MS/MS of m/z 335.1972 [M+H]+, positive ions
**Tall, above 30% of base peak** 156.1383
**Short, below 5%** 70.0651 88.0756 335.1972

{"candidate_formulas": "C11H23F5N6 (-1.5 ppm), C18H26N2O4 (+2.0 ppm), C16H28F2N2OS (+2.6 ppm), C17H31ClO4 (-3.5 ppm); 12 CHNOPSFCl formulas within 5 ppm", "formula": "C18H26N2O4", "precursor_ion": "C18H27N2O4+", "fragments": "156.1383 C9H18NO+", "rdbe": "7", "smiles": "CC(C)C1CN(C(C)C(=O)NCc2ccc(C(=O)O)cc2)CCO1", "instrument": "Orbitrap ID-X", "collision_energy": "30% (normalized)"}
